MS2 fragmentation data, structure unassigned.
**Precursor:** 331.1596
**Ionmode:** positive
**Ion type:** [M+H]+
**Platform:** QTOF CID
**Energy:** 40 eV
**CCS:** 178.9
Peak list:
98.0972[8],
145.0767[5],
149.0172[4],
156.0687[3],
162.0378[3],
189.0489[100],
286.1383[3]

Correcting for [M+H]+, the parent compound comes out at 331.1596 - 1.0073 = 330.1523 Da.
Of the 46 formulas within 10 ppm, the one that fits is C17H22N4OS (+2.7 ppm, RDBE 9).
Fragment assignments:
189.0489 C10H9N2S+, loss of C7H14N2O
149.0172 C7H5N2S+, loss of C10H18N2O
98.0972 C6H12N+, loss of C11H11N3OS
Substructures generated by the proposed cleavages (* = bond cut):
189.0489 *Cc1csc(Nc2ccccc2)n1
98.0972 *N1CCCCC1(*)C
All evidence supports C17H22N4OS with the connectivity C(N)(=O)C1(C)CCCCN1Cc1csc(Nc2ccccc2)n1.
